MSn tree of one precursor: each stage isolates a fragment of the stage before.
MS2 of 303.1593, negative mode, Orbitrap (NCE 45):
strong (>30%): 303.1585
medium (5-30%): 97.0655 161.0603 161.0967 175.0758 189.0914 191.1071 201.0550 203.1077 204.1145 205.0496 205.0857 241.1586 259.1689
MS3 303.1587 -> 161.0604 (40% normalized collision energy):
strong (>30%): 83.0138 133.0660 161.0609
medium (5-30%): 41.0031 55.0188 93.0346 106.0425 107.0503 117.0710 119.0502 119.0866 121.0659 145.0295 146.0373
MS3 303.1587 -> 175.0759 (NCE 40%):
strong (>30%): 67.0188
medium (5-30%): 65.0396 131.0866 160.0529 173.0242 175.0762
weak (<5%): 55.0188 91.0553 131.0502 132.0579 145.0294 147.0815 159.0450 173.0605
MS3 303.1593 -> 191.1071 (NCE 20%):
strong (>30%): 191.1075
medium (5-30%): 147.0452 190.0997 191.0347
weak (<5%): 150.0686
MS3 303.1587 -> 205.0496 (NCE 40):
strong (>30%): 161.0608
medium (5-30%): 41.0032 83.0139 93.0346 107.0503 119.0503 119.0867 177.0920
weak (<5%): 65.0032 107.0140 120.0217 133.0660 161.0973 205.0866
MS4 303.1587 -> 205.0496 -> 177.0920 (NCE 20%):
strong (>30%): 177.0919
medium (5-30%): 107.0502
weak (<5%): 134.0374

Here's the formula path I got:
C18H23O4- -(C8H14O2)-> C10H9O2-
C18H23O4- -(C7H12O2)-> C11H11O2-
C18H23O4- -(C6H8O2)-> C12H15O2-
C18H23O4- -(C7H14)-> C11H9O4-
ADDUCT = [M-H]-
FORMULA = C18H24O4
CLASS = Benzoic acids and derivatives
NP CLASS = Shikimates and Phenylpropanoids / Coumarins
SMILES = CC=CCCC1Cc2cc(O)c(CCCC)c(O)c2C(=O)O1
NAME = (R)-7-butyl-6,8-dihydroxy-3-[(3E)-pent-3-en-1-yl]-3,4-dihydroisochromen-1-one
REPORTED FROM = Crassocephalum crepidioides
